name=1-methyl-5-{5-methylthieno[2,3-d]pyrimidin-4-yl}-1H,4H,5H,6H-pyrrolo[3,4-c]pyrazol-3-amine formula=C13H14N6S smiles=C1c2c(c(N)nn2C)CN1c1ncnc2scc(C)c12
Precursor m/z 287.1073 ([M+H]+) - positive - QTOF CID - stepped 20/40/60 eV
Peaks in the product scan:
m/z=287.1080; rel=100
m/z=126.0379; rel=79
m/z=122.0717; rel=56
m/z=166.0443; rel=39
m/z=149.0175; rel=19
m/z=95.0606; rel=17
m/z=85.0106; rel=15
m/z=121.0759; rel=11
m/z=178.0446; rel=10
m/z=151.0315; rel=7
m/z=110.0717; rel=6
m/z=105.0442; rel=6
m/z=216.0591; rel=5
m/z=112.0871; rel=5
m/z=270.0809; rel=5
Ion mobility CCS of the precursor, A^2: 164.1
